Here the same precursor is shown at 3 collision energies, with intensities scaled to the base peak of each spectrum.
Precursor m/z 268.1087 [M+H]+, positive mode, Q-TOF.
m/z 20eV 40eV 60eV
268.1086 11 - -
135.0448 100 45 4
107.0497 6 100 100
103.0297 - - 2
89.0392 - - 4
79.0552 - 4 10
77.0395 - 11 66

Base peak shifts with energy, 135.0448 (C8H7O2+) first, then 107.0497 (C7H7O+) at the top of the ramp.
Formula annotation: C15H13N3O2
Inferred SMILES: CN(Cc1ccc(C(=O)O)cc1)c1ccc(C#N)cn1
Which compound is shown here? 4-{[(5-cyanopyridin-2-yl)(methyl)amino]methyl}benzoic acid
